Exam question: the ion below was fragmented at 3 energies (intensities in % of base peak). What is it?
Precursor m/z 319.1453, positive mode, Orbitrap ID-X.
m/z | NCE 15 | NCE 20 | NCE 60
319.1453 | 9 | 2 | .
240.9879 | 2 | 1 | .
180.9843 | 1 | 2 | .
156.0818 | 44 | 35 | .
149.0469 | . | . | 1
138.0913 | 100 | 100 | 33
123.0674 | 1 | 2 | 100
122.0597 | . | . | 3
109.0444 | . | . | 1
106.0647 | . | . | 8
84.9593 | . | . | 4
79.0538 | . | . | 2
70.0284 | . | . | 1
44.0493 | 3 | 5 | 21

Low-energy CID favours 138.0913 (C8H12NO+), whereas high-energy CID favours 123.0674 (C7H9NO+).
ADDUCT	[M+H]+
FORMULA	C17H19FN2O3
SMILES	COc1ccc(C)cc1NC(=O)NCCOc1ccc(F)cc1
